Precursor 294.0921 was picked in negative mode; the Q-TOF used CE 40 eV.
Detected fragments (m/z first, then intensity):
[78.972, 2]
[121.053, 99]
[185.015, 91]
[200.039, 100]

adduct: [M-H]-
formula: C13H17N3O3S
smiles: COc1ccc(S(=O)(=O)NC(C)c2ncc[nH]2)c(C)c1
name: N-[(1R)-1-(1H-imidazol-2-yl)ethyl]-4-methoxy-2-methylbenzene-1-sulfonamide
